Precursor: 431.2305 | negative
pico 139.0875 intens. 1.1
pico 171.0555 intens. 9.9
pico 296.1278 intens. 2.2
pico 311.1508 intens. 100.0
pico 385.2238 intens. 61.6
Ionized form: [M+HCOO]-
Possible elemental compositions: C21H30N4O3 (+1.3 ppm), C13H34N6O5S (+3.0 ppm), C15H32F2N4O5 (-4.6 ppm); 50 CHNOPSFCl formulas within 10 ppm
What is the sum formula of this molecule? C21H30N4O3
Fragmentation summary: 385.2238 C21H29N4O3-; 311.1508 C17H19N4O2-; 171.0555 C10H7N2O-
SMILES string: CN(Cc1ccc(C#N)cc1)C(=O)NCC1CCCCN1C(=O)OC(C)(C)C
Compound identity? tert-butyl 2-[({[(4-cyanophenyl)methyl](methyl)carbamoyl}amino)methyl]piperidine-1-carboxylate
Instrument: Bruker timsTOF Pro 2
Energy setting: 20 eV
Collision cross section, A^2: 208.2
